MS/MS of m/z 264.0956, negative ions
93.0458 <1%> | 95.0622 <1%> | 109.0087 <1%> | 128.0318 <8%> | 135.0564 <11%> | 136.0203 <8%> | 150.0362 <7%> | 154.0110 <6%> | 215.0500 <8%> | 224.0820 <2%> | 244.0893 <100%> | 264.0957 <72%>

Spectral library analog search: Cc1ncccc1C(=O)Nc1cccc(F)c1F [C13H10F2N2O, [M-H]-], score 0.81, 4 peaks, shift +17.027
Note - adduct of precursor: [M-H]-
Exact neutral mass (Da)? 265.1027
So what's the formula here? C13H13F2N3O
For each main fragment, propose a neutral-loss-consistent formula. 244.0893 C13H11FN3O-; 215.0500 C11H6FN3O-; 136.0203 C7H3FNO-; 135.0564 C7H7N2O-; 128.0318 C6H4F2N-
Structure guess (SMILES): C(=O)(Cn1ccnc1CC)Nc1cc(F)ccc1F
Which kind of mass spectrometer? Bruker timsTOF Pro 2
Energy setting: 20 eV
Collision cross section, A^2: 158.7
